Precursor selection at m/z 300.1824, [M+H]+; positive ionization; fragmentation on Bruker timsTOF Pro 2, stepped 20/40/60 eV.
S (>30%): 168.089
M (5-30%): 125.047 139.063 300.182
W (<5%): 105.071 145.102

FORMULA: C16H21N5O
NAME: 2-[4-(3,3-dimethyl-2-phenylazetidine-1-carbonyl)-1H-1,2,3-triazol-1-yl]ethan-1-amine
SMILES: C(CN)n1cc(C(=O)N2CC(C)(C)C2c2ccccc2)nn1
